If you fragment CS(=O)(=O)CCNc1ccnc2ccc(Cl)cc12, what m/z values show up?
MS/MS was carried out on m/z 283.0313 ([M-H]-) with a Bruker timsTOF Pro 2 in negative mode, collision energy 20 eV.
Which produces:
[77.9769,6.4%]; [78.9849,11.5%]; [93.0008,100.0%]; [177.0206,11.3%]
Ion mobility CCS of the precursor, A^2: 171.4
